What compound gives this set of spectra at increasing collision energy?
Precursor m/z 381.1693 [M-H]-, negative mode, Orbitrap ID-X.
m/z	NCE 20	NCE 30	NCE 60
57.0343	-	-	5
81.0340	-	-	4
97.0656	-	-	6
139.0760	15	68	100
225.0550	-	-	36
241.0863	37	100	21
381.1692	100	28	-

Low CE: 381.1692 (C23H25O5-) most intense. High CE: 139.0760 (C8H11O2-) most intense.
1. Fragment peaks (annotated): 241.0863 C15H13O3-, 225.0550 C14H9O3-, 139.0760 C8H11O2-
2. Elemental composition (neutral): C23H26O5
3. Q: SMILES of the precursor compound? CC1(C)CC(=O)C2=C(C1)OC1=C(C(=O)CC(C)(C)C1)C2c1ccc(O)cc1O
